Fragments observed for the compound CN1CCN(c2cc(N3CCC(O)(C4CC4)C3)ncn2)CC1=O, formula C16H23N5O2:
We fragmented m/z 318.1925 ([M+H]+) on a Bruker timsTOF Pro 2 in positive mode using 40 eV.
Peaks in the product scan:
Strong [>30%]: 220.1201 / 300.1820 / 247.1560 / 149.0830 / 208.1203
Medium [5-30%]: 233.1403 / 229.1456 / 215.1297 / 192.1253 / 163.0987 / 175.0988 / 258.1361 / 137.0831 / 136.0877 / 91.0547 / 93.0704 / 187.0997 / 135.0673 / 272.1507 / 77.0394
